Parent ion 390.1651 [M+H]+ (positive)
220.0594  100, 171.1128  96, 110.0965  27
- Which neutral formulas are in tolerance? C20H24FN3O2S (+1.3 ppm), C19H23N3O6 (-2.2 ppm), C25H21F2NO (-3.3 ppm); 49 CHNOPSFCl formulas within 5 ppm
- Molecular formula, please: C20H24FN3O2S
- Identify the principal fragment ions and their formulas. 220.0594 C12H11FNS+, 171.1128 C8H15N2O2+, 110.0965 C7H12N+
- Top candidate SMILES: CC(C)(NC(=O)OC1CN2CCC1CC2)c1csc(-c2ccc(F)cc2)n1
- State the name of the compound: Ibiglustat
- MS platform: Orbitrap ID-X
- CE: 30% (normalized)
